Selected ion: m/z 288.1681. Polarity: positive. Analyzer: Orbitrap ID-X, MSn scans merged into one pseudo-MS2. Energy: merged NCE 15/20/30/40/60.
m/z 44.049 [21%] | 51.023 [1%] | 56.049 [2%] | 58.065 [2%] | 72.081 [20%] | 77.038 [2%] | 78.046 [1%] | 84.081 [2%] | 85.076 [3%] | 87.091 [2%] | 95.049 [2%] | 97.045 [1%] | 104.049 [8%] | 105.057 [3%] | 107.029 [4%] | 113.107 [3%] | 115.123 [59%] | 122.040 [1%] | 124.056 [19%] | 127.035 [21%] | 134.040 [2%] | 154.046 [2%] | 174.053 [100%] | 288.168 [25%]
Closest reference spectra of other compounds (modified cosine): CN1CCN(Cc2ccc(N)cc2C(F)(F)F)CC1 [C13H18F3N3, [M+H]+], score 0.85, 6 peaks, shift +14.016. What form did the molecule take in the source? [M+H]+. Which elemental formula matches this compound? C14H20F3N3. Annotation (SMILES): CCN1CCN(Cc2ccc(N)cc2C(F)(F)F)CC1.
